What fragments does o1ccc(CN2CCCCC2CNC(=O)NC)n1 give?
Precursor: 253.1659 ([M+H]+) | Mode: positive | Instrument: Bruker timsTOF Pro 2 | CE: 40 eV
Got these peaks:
|| mass/charge || rel. int. % ||
|| 79.055 || 5 ||
|| 81.071 || 8 ||
|| 82.030 || 2 ||
|| 82.066 || 3 ||
|| 84.082 || 7 ||
|| 96.082 || 5 ||
|| 97.090 || 2 ||
|| 98.097 || 6 ||
|| 110.098 || 17 ||
|| 111.056 || 4 ||
|| 125.072 || 5 ||
|| 153.103 || 100 ||
|| 179.119 || 4 ||
|| 222.124 || 3 ||
Ion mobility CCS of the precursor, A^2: 154.7
